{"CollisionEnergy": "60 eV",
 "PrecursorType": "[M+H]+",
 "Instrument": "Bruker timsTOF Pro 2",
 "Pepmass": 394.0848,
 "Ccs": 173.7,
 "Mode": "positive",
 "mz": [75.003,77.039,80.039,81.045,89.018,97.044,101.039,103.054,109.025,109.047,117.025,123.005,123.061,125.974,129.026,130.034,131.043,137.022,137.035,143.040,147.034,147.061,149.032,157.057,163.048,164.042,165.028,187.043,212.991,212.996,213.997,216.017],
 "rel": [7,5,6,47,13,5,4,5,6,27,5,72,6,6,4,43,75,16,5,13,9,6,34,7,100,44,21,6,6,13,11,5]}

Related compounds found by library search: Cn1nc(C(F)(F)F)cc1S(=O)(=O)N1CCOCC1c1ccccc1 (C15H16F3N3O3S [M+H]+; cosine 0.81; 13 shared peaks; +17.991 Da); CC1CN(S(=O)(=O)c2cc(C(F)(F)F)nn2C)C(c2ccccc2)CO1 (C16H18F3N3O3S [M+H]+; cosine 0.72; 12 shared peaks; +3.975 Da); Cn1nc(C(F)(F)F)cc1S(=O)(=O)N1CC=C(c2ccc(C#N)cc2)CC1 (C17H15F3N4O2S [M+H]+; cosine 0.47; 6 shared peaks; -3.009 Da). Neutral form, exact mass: 393.0770. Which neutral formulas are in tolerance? C11H18ClF6NO5 (-0.6 ppm), C15H15F4N3O3S (+1.3 ppm), C10H19ClF3N7S2 (-2.2 ppm), C18H20ClN3OS2 (+9.9 ppm); 177 CHNOPSFCl formulas within 10 ppm. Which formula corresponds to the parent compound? C15H15F4N3O3S. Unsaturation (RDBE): 8. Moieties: sulfonamide, benzene ring, morpholine, pyrazole, trifluoromethyl, aryl fluoride. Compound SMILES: FC(F)(F)c1cc(S(=O)(=O)N2CCOCC2c2ccc(F)cc2)n(C)n1. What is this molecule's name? 3-(4-fluorophenyl)-4-{[1-methyl-3-(trifluoromethyl)-1H-pyrazol-5-yl]sulfonyl}morpholine.
